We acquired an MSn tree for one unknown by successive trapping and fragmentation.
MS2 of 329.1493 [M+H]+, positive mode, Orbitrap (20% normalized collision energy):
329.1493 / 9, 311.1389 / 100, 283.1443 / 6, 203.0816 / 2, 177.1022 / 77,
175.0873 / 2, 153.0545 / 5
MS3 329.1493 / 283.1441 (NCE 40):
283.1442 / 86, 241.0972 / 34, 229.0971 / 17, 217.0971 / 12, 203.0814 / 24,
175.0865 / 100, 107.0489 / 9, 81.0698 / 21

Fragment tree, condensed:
C18H21N2O4+, minus CH2O2 gives C17H19N2O2+
Formula: C18H20N2O4
Smiles: O=C(O)C1CC=CCC1C(=O)Nc1ccc(N2CCCC2=O)cc1
Name: 6-{[4-(2-oxo-1-pyrrolidinyl)anilino]carbonyl}-3-cyclohexene-1-carboxylic acid
